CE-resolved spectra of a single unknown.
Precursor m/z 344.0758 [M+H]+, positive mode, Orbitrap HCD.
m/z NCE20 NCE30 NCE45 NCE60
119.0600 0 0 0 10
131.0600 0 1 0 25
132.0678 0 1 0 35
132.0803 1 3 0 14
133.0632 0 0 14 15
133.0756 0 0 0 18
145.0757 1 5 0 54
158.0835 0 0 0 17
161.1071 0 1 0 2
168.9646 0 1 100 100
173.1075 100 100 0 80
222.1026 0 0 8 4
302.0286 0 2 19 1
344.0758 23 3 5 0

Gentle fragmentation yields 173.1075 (C11H13N2+) as the main ion, while stronger fragmentation makes 168.9646 (C7H6Br+) the main ion.
Fragments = 302.0286 C14H13BrN3+; 173.1075 C11H13N2+; 168.9646 C7H6Br+; 158.0835 C10H10N2+; 145.0757 C9H9N2+; 133.0756 C8H9N2+; 132.0678 C8H8N2+; 131.0600 C8H7N2+
Formula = C17H18BrN3
Smiles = CCCn1c(CNc2ccc(Br)cc2)nc2ccccc21
